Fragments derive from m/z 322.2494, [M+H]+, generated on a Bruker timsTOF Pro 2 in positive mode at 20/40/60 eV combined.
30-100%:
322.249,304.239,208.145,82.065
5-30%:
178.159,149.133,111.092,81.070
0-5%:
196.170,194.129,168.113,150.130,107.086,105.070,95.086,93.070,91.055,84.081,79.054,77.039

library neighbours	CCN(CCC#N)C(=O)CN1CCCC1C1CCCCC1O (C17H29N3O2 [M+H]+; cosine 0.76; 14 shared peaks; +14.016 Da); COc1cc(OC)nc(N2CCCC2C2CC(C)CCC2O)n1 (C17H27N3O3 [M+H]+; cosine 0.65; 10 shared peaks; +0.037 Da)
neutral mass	321.2416
formula	C18H31N3O2
fragments	304.239 C18H30N3O+; 208.145 C11H18N3O+; 178.159 C12H20N+; 149.133 C11H17+; 111.092 C6H11N2+; 93.070 C7H9+; 82.065 C5H8N+; 81.070 C6H9+
smiles	CCN(CCC#N)C(=O)CN1CCCC1C1CCCCC1(C)O
